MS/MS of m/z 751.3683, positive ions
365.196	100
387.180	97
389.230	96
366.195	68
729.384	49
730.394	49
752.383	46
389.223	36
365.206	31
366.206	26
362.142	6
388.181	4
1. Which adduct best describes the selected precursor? [2M+Na]+
2. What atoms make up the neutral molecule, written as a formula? C21H24N4O2
3. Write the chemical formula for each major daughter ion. 387.180 C21H24N4NaO2+
4. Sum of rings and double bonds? 12
5. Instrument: Bruker timsTOF Pro 2
6. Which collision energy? 20 eV
7. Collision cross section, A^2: 273.3
